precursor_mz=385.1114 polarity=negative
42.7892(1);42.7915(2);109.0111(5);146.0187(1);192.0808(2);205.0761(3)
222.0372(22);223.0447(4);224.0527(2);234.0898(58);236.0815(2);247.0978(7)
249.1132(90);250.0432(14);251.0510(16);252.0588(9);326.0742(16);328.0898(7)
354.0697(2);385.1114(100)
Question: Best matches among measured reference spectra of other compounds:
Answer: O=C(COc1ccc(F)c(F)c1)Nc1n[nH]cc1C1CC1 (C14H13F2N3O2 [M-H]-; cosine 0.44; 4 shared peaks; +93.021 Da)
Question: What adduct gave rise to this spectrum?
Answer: [M-H]-
Question: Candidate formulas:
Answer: C16H29Cl2O4P (+1.6 ppm), C22H15FN4O2 (+2.0 ppm), C22H18N4OS (-3.8 ppm), C16H17F3N4O4 (-3.9 ppm), C17H16ClFN8 (+4.2 ppm); 72 CHNOPSFCl formulas within 5 ppm
Question: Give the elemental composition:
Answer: C22H18N4OS
Question: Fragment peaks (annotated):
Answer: 328.0898 C20H14N3S-, 326.0742 C20H12N3S-, 252.0588 C14H10N3S-, 250.0432 C14H8N3S-, 205.0761 C14H9N2-, 109.0111 C6H5S-
Question: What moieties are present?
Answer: amide, benzene ring, pyridine, pyrazole
Question: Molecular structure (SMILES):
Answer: CNC(=O)c1ccccc1Sc1ccc2c(C=Cc3ccccn3)n[nH]c2c1
Question: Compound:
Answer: Axitinib
Question: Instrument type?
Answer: Orbitrap ID-X
Question: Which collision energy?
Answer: merged NCE 20/45/60
